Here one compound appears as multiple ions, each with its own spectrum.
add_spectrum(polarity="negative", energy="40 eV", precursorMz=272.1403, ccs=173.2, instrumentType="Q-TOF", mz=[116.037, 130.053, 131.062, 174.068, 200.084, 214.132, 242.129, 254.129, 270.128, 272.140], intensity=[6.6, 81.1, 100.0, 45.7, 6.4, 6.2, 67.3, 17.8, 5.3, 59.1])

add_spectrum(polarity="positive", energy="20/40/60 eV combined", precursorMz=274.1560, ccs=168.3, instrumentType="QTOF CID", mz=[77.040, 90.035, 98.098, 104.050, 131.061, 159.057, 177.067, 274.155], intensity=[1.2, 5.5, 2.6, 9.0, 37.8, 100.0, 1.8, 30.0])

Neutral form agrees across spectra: 273.1476 from 272.1403 as [M-H]-; 273.1487 from 274.1560 as [M+H]+.
Formula: C15H19N3O2
Fragments: from the [M-H]- precursor, 254.129 C15H16N3O-; 242.129 C14H16N3O-; 174.068 C9H8N3O-; 131.062 C8H7N2-; 130.053 C8H6N2-
Smiles: Cc1nc2c(C(=O)N3CCC(CO)CC3)cccc2[nH]1
